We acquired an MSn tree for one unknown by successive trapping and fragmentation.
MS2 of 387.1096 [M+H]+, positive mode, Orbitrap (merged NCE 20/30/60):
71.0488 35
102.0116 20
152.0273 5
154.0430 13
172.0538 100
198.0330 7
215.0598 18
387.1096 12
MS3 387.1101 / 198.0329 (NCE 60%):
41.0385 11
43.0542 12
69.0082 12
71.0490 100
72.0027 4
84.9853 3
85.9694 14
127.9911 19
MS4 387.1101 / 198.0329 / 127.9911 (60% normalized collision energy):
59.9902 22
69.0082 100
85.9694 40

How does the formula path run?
C16H18F3N4O2S+, minus C9H10F3N gives C7H8N3O2S+, minus C4H6O gives C3H2N3OS+
Which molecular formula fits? C16H17F3N4O2S. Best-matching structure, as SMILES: CC(NC(=O)Nc1nnc(C2CCCO2)s1)c1cccc(C(F)(F)F)c1.
